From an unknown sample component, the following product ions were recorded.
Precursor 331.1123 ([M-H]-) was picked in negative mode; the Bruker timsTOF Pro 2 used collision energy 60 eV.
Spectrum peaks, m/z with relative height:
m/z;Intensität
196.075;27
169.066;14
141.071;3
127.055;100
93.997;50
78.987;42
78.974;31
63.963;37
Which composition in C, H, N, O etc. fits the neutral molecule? C17H20N2O3S. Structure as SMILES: CS(=O)(=O)N1CCC(NC(=O)c2ccc3ccccc3c2)CC1.
